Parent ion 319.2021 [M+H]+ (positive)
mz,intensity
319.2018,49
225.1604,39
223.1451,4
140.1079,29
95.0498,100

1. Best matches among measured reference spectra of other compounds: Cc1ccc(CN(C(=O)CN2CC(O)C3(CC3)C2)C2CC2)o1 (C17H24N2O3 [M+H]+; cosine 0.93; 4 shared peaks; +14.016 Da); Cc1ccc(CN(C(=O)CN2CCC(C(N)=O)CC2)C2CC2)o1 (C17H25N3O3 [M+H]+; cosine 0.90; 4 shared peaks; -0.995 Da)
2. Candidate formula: C18H26N2O3
3. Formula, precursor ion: C18H27N2O3+
4. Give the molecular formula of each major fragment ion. 225.1604 C12H21N2O2+; 223.1451 C12H19N2O2+; 140.1079 C8H14NO+; 95.0498 C6H7O+
5. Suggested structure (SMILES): Cc1ccc(CN(C(=O)CN2CCOC3CCCC32)C2CC2)o1
6. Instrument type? Bruker timsTOF Pro 2
7. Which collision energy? 20 eV
8. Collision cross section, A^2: 176.6
